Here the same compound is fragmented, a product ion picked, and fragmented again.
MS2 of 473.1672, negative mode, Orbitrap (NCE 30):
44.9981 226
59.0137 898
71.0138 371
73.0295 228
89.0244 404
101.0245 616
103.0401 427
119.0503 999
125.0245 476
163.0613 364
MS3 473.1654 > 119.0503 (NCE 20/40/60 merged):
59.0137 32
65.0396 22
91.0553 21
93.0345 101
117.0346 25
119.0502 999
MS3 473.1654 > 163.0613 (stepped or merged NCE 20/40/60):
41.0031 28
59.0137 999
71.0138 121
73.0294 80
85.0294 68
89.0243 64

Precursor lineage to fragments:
C21H29O12- -(C13H22O11)-> C8H7O-
C21H29O12- -(C15H18O7)-> C6H11O5-
Question: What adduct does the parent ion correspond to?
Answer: [M+HCOO]-
Question: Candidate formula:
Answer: C20H28O10
Question: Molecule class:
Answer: Carbohydrates and carbohydrate conjugates
Question: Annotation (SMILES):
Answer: C=Cc1ccc(OC2OC(COC3OC(C)C(O)C(O)C3O)C(O)C(O)C2O)cc1
Question: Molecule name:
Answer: beta-D-Glucopyranoside, 4-ethenylphenyl 6-O-(6-deoxy-alpha-L-mannopyranosyl)-
